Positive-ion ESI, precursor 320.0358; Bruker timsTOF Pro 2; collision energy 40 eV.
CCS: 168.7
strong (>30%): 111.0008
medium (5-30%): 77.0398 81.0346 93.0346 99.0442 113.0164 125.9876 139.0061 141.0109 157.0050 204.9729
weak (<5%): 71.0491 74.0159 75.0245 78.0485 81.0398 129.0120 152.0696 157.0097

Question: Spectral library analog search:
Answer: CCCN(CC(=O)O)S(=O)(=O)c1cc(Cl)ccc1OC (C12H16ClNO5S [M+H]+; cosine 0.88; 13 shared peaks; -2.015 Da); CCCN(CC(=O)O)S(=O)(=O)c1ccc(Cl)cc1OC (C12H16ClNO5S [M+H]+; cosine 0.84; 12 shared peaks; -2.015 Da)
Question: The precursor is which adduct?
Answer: [M+H]+
Question: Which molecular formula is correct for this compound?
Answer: C12H14ClNO5S
Question: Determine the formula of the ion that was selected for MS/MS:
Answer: C12H15ClNO5S+
Question: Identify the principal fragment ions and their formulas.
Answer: 113.0164 C6H6Cl+; 111.0008 C6H4Cl+; 99.0442 C5H7O2+
Question: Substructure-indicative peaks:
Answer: 77.0398 = phenyl
Question: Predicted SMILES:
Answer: COc1ccc(Cl)cc1S(=O)(=O)NC1CC(C(=O)O)C1
